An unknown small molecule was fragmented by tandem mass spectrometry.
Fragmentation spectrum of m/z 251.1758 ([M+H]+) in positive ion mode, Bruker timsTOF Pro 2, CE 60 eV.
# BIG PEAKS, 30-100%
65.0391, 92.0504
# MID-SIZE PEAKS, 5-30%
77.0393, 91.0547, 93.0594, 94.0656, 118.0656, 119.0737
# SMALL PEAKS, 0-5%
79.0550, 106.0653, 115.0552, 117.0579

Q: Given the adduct [M+H]+, what is the neutral mass? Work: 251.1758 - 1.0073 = 250.1685 Da.
Formula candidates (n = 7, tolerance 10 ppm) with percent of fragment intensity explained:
C7H22N8S -1.2 ppm, 0%
C14H22N2O2 +1.6 ppm, 97%
C11H23FN2O3 -3.0 ppm, 2%
C7H19FN8O +7.7 ppm, 18%
Consensus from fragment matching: C14H22N2O2 (+1.6 ppm error, RDBE 5).
Fragment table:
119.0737 C8H9N+, loss of C6H14NO2
118.0656 C8H8N+, loss of C6H15NO2
94.0656 C6H8N+, loss of C8H15NO2
92.0504 C6H6N+, loss of C8H17NO2
77.0393 C6H5+, loss of C8H18N2O2; phenyl
Identified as CCC(CO)NC(=O)c1cccc(NC(C)C)c1 (molecular formula C14H22N2O2).
